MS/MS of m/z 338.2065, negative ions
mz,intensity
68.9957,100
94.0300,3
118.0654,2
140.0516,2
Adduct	[M-H]-
Formula	C15H28F3N3O2
Precursor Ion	C15H27F3N3O2-
Fragments	94.0300 C5H4NO-, 68.9957 CF3-
Smiles	CCC(C)C(NC(=O)N1CCN(CC(C)O)CC1C)C(F)(F)F
Instrument	Bruker timsTOF Pro 2
Collision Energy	60 eV
Ccs	180.2
